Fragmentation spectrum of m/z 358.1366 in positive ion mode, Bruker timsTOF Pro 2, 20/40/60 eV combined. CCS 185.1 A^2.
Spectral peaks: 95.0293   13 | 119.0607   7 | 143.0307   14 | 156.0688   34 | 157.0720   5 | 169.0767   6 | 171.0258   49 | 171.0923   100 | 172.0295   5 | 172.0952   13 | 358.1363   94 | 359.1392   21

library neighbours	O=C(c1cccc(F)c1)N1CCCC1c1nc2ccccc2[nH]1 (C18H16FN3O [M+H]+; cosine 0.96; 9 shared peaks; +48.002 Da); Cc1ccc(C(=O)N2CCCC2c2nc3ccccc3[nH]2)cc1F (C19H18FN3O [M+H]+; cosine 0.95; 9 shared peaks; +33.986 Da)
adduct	[M+H]+
neutral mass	357.1289
candidate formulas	C19H17F2N3O2 (+1.2 ppm), C12H23NO11 (+6.2 ppm), C9H21ClFN9OS (+8.7 ppm), C15H13F2N9 (+8.8 ppm); 76 CHNOPSFCl formulas within 10 ppm
formula	C19H17F2N3O2
precursor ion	C19H18F2N3O2+
fragments	171.0258 C8H5F2O2+; 143.0307 C7H5F2O+; 119.0607 C7H7N2+; 95.0293 C6H4F+
rdbe	12
groups	amide; benzene ring; pyrrolidine; imidazole
smiles	O=C(c1cccc(OC(F)F)c1)N1CCCC1c1nc2ccccc2[nH]1
